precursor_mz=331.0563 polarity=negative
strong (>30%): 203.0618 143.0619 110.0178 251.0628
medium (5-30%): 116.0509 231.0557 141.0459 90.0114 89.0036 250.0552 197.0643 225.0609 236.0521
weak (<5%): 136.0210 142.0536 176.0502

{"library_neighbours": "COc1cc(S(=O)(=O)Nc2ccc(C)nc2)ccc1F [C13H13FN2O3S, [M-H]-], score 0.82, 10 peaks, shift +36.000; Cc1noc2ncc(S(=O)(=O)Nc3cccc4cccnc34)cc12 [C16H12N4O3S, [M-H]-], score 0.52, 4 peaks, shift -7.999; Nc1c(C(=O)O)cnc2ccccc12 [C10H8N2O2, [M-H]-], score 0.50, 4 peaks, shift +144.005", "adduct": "[M-H]-", "formula": "C16H13FN2O3S", "precursor_ion": "C16H12FN2O3S-", "fragments": "143.0619 C9H7N2-; 141.0459 C9H5N2-; 110.0178 C6H3FO-; 90.0114 C6H2O-; 89.0036 C6HO-", "smiles": "COc1cc(S(=O)(=O)Nc2cnc3ccccc3c2)ccc1F", "instrument": "Bruker timsTOF Pro 2", "collision_energy": "60 eV", "ccs": "173.2"}
